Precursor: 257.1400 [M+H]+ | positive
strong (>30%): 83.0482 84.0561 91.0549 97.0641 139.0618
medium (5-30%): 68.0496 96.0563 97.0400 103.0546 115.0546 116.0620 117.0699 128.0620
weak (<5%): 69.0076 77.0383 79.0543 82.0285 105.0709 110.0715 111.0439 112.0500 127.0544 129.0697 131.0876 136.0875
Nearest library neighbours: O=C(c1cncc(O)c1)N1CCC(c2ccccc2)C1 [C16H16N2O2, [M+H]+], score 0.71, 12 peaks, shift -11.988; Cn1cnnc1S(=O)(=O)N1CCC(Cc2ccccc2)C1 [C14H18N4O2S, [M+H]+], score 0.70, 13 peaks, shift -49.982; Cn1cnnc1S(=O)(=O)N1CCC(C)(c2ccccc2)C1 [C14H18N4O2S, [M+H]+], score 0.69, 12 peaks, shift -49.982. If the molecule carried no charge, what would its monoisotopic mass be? 256.1324. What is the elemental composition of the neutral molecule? C14H16N4O. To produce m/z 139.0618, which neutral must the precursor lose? C9H10. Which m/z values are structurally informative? 91.0549 = benzyl/tropylium, 77.0383 = phenyl. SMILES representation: c1nnn(C)c1C(=O)N1CCC1Cc1ccccc1. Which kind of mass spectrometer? Bruker timsTOF Pro 2. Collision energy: 60 eV. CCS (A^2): 154.9.
